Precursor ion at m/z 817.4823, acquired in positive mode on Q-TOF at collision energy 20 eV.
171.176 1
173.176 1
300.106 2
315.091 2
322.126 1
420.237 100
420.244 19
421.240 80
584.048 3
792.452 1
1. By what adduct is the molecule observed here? [2M+Na]+
2. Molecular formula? C22H31N5O2
3. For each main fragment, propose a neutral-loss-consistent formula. 420.237 C22H31N5NaO2+
4. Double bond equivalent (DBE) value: 10
5. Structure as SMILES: CC1(N2CCOCC2)CCN(C(=O)NCc2nc3ccccc3n2C2CC2)CC1
